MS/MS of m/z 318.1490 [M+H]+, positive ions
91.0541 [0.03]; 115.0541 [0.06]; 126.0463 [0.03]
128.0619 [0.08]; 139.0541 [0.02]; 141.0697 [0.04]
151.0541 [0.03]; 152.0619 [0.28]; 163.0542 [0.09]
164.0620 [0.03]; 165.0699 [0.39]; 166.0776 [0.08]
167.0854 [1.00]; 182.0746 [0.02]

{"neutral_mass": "317.1416", "candidate_formulas": "C21H19NO2 (+0.5 ppm), C16H22F3NS (-2.5 ppm), C16H20ClN5 (+3.2 ppm), C9H22F2N5O3P (-3.5 ppm), C11H25FNO6P (+4.3 ppm); 19 CHNOPSFCl formulas within 5 ppm", "formula": "C21H19NO2", "fragments": "167.0854 C13H11+, 166.0776 C13H10+, 165.0699 C13H9+, 163.0542 C13H7+, 152.0619 C12H8+", "smiles": "O=C(O)c1ccc(CNCc2ccc(-c3ccccc3)cc2)cc1", "instrument": "Orbitrap ID-X, MSn scans merged into one pseudo-MS2", "collision_energy": "stepped or merged NCE 15/20/40/60"}
